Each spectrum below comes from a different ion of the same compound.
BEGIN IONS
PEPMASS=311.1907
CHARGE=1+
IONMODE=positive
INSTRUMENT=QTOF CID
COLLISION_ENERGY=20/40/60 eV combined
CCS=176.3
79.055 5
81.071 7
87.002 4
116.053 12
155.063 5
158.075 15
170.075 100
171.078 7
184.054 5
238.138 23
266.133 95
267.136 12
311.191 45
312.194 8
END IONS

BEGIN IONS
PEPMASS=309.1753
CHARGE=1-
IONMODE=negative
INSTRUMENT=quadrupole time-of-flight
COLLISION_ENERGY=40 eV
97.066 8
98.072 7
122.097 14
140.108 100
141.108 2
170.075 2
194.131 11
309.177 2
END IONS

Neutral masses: 310.1834 from 311.1907 as [M+H]+, 310.1826 from 309.1753 as [M-H]-.
Determine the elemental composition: C15H26N4OS. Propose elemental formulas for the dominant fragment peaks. from the [M+H]+ precursor, 266.133 C13H20N3OS+; 238.138 C12H20N3S+; 170.075 C7H12N3S+; 158.075 C6H12N3S+; 81.071 C6H9+. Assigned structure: CN(C)C(=O)C1(CNc2nc(C(C)(C)C)ns2)CCCC1.
